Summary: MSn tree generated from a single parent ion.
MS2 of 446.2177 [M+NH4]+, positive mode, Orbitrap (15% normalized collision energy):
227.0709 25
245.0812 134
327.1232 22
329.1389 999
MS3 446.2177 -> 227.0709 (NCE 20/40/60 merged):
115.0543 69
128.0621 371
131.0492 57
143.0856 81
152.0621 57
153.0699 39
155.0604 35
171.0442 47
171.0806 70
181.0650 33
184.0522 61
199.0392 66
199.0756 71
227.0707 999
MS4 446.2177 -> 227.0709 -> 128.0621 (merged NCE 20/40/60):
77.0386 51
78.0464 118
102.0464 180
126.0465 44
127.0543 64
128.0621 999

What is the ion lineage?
C24H32NO7+ -(C10H21NO4)-> C14H11O3+ -(C4H3O3)-> C10H8+
{"formula": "C24H28O7", "class": "Phenylpropanoids and polyketides > Coumarins and derivatives > Pyranocoumarins", "smiles": "CC(C)=CC(=O)OC1c2c(ccc3ccc(=O)oc23)OC(C)(C)C1OC(=O)CC(C)C", "name": "[8,8-dimethyl-10-(3-methylbut-2-enoyloxy)-2-oxo-9,10-dihydropyrano[2,3-f]chromen-9-yl] 3-methylbutanoate", "reported_from": "Glehnia littoralis"}
